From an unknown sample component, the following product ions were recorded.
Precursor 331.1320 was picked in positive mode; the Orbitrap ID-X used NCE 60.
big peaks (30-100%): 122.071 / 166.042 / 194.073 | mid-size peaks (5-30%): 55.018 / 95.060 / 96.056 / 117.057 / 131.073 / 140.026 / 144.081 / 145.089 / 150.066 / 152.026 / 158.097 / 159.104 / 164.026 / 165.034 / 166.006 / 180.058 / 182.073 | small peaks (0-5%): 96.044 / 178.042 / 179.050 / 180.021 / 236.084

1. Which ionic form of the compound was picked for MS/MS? [M+H]+
2. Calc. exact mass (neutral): 330.1247
3. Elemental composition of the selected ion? C17H20ClN4O+
4. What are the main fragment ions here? 194.073 C11H13ClN+, 182.073 C10H13ClN+, 166.042 C9H9ClN+, 159.104 C11H13N+, 152.026 C8H7ClN+, 144.081 C10H10N+, 131.073 C9H9N+, 122.071 C6H8N3+
5. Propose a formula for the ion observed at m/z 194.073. C11H13ClN+
6. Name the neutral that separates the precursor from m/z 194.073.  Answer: C6H7N3O
7. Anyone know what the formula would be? C17H19ClN4O
8. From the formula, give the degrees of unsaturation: 10
9. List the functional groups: amide; benzene ring; aryl chloride
10. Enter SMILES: CC1(C)CN(C(=O)C2CCc3nncn3C2)c2cccc(Cl)c21
